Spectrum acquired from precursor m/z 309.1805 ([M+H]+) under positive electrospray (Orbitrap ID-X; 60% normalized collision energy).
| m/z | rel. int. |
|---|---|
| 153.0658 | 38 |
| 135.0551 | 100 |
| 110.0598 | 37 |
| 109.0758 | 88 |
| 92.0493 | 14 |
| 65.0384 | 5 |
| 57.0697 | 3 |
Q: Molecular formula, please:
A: C16H24N2O4
Q: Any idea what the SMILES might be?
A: N(C(=O)OC(C)(C)C)(C(=O)OC(C)(C)C)c1cccc(C)n1
